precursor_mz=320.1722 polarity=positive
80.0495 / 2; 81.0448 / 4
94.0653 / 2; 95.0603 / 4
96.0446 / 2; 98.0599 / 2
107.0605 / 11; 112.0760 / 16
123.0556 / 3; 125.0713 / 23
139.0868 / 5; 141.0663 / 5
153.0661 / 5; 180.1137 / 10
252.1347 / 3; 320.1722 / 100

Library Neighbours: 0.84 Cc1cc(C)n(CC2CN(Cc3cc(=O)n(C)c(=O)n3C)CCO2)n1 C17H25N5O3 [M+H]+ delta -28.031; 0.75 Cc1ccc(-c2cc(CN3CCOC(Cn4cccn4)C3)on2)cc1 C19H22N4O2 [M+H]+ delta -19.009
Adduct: [M+H]+
Neutral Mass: 319.1644
Formula: C15H21N5O3
Fragments: 180.1137 C9H14N3O+; 153.0661 C7H9N2O2+; 125.0713 C6H9N2O+; 112.0760 C6H10NO+; 107.0605 C6H7N2+
Smiles: Cn1c(CN2CCOC(Cn3cccn3)C2)cc(=O)n(C)c1=O
Instrument: Bruker timsTOF Pro 2
Collision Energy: stepped 20/40/60 eV
Ccs: 169.1
